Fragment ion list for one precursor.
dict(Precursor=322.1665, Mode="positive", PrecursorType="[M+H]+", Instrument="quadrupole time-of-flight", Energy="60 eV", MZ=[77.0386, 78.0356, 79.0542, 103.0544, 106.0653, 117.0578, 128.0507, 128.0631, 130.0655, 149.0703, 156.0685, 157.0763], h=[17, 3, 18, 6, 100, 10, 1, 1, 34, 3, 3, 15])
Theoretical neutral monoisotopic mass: 321.1590
Formula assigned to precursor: C18H20N5O+
Which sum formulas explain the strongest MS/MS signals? 157.0763 C10H9N2+; 149.0703 C8H9N2O+; 117.0578 C8H7N+; 106.0653 C7H8N+; 79.0542 C6H7+; 78.0356 C5H4N+; 77.0386 C6H5+
Which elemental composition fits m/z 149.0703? C8H9N2O+
What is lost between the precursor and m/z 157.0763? C8H11N3O
Which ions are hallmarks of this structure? 77.0386 = phenyl
Suggest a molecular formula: C18H19N5O
DBE: 12
What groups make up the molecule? urea; benzene ring; pyridine; pyrazole
Structure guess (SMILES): Cc1cccnc1CNC(=O)NCc1ccccc1-n1cccn1
State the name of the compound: 3-[(3-methylpyridin-2-yl)methyl]-1-{[2-(1H-pyrazol-1-yl)phenyl]methyl}urea
